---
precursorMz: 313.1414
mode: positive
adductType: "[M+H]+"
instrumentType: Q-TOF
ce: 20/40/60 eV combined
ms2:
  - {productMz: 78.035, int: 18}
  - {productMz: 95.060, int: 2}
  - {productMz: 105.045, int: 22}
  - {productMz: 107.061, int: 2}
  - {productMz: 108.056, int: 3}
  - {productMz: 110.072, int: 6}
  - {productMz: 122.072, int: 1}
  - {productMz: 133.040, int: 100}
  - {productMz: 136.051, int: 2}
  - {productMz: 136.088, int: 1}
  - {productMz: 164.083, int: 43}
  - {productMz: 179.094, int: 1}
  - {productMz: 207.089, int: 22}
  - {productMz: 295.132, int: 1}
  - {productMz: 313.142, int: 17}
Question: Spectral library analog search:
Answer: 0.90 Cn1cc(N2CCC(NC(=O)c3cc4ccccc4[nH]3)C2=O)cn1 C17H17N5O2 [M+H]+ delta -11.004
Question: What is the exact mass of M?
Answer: 312.1335
Question: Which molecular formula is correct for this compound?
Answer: C15H16N6O2
Question: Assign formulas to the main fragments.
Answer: 207.089 C9H11N4O2+; 164.083 C8H10N3O+; 133.040 C7H5N2O+; 110.072 C5H8N3+; 108.056 C5H6N3+; 105.045 C6H5N2+; 78.035 C5H4N+
Question: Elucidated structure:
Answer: N1(c2cnn(C)c2)CCC(NC(=O)c2cc(C#N)cn2C)C1=O
Question: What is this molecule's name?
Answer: 4-cyano-1-methyl-N-[1-(1-methyl-1H-pyrazol-4-yl)-2-oxopyrrolidin-3-yl]-1H-pyrrole-2-carboxamide
